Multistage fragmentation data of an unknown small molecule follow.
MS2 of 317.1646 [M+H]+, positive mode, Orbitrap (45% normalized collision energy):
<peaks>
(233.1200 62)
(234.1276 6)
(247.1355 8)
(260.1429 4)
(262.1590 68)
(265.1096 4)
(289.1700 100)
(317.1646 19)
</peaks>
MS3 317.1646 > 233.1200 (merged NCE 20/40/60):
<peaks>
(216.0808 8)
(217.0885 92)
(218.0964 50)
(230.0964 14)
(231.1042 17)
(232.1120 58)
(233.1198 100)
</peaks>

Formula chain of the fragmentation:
C21H21N2O+ -(C4H6NO)-> C17H15N+
1. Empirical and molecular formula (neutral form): C21H20N2O
2. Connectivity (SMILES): Cc1ccc(-c2cc(C(=O)NC3CC3)c3ccccc3n2)c(C)c1
